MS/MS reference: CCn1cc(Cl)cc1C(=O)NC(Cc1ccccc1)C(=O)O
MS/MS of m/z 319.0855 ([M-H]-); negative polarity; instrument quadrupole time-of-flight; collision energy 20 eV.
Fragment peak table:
[319.085,100]
[275.095,28]
[247.064,42]
[184.040,7]
[183.033,5]
[171.033,7]
[147.045,8]
[146.061,3]
[143.001,4]
[128.027,5]
[99.995,27]
[91.054,3]
